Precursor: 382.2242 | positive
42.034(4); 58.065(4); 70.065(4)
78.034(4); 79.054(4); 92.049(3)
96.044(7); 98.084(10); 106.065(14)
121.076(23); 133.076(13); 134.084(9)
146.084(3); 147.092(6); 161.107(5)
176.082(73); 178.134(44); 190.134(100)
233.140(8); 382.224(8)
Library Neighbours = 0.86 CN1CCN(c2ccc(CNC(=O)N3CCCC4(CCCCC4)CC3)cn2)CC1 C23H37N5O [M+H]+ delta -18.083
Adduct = [M+H]+
Neutral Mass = 381.2165
Formula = C21H27N5O2
Fragments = 190.134 C11H16N3+; 178.134 C10H16N3+; 176.082 C9H10N3O+
Smiles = CN1CCN(c2ccc(CNC(=O)NC3c4ccccc4CC3O)cn2)CC1
Instrument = Orbitrap ID-X, MSn scans merged into one pseudo-MS2
Collision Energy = merged NCE 20/30/40/60
